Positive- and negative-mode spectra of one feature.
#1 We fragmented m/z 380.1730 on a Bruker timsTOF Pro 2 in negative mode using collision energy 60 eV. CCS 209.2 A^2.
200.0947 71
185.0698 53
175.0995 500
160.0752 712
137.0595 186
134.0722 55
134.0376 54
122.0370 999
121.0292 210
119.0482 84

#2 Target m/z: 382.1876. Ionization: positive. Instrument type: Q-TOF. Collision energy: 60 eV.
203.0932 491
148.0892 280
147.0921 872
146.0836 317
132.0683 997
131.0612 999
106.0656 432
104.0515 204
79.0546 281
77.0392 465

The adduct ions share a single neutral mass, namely 381.1803 from 380.1730 as [M-H]-, 381.1803 from 382.1876 as [M+H]+.
Which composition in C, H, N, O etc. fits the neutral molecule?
C20H23N5O3
Major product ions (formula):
from the [M+H]+ precursor, 203.0932 C10H11N4O+, 79.0546 C6H7+, 77.0392 C6H5+
Deduced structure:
COc1ccc2c(c1)OCC(NC(=O)c1cc(-c3c(C)nn(C)c3C)n[nH]1)C2
